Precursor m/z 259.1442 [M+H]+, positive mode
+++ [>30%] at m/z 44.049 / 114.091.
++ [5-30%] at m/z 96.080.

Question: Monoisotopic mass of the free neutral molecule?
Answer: 258.1368
Question: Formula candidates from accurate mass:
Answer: C6H20FN6O2P (-0.1 ppm), C15H18N2O2 (+0.4 ppm), C12H22ClF3 (+2.8 ppm); 8 CHNOPSFCl formulas within 5 ppm
Question: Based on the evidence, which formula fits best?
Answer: C15H18N2O2
Question: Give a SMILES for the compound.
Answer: OC1CCN(Cc2cc(-c3ccccc3)on2)CC1
Question: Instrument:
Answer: Orbitrap ID-X
Question: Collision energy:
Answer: NCE 60
